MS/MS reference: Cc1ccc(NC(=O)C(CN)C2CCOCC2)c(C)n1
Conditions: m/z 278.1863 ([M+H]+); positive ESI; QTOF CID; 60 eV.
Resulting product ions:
• 123.092/100
• 149.071/84
• 121.076/50
• 96.081/36
• 80.050/26
• 106.065/20
• 81.057/19
• 122.084/18
